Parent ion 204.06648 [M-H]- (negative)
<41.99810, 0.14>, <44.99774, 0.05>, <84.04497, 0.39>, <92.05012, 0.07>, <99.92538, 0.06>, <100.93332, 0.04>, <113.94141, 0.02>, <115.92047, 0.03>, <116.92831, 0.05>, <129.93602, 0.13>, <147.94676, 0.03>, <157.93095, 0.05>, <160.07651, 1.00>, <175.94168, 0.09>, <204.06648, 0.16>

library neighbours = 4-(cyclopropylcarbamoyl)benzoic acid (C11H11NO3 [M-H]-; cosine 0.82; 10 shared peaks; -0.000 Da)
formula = C11H11NO3
smiles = O=C(O)c1cccc(NC(=O)C2CC2)c1
instrument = Orbitrap ID-X
collision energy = merged NCE 20/30/60
